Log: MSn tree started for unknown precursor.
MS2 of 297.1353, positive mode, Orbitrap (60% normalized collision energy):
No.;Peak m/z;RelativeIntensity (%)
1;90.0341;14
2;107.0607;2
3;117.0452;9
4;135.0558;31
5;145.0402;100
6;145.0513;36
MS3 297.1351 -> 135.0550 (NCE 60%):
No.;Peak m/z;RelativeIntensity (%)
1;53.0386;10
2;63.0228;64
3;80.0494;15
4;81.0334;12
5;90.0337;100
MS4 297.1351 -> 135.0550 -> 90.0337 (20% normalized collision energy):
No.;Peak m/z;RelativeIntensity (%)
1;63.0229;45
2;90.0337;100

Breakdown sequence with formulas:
C16H17N4O2+ -(C9H10N2O)-> C7H7N2O+ -(CH3NO)-> C6H4N+
{"adduct": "[M+H]+", "formula": "C16H16N4O2", "smiles": "Cc1cc(C2CCCN2C(=O)c2ccc3[nH]ncc3c2)no1"}
